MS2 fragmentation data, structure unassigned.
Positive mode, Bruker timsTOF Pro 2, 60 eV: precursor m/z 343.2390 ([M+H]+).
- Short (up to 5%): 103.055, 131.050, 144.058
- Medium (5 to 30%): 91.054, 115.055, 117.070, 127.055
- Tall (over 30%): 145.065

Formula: C21H30N2O2
Smiles: CCCCc1oc2ccccc2c1CN1CCC(N(C)C(C)=O)CC1
